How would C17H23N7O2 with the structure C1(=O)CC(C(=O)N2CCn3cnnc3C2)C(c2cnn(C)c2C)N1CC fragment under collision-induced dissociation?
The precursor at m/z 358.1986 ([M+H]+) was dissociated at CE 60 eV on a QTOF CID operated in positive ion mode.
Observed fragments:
tall (> 30 %): 135.092; 133.076; 109.076; 161.072; 152.118; 138.055 | medium (5–30 %): 82.065; 149.072; 108.081; 94.065; 107.061; 110.060; 125.083; 82.040; 93.057; 97.076
CCS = 180.2
